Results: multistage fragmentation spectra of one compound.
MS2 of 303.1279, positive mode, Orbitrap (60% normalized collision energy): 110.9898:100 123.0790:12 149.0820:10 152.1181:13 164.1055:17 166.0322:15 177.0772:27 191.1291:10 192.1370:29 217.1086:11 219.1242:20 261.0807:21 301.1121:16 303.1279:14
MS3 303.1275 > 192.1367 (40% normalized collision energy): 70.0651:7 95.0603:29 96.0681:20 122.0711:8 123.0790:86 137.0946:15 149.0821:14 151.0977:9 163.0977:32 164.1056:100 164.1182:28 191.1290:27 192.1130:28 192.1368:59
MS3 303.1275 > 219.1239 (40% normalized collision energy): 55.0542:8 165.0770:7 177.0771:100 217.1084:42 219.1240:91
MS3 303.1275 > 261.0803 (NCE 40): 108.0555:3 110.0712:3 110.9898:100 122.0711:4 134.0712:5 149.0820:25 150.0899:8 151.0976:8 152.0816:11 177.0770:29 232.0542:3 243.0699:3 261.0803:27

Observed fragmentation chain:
C15H19N4OS+ -(C5H3OS)-> C10H16N4+
C15H19N4OS+ -(C4H4S)-> C11H15N4O+
C15H19N4OS+ -(C3H6)-> C12H13N4OS+
- State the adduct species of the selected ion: [M+H]+
- What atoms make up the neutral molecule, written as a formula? C15H18N4OS
- SMILES: c1ccc(C(=O)Nc2c(C)nc(N3CCCC3)nc2C)s1
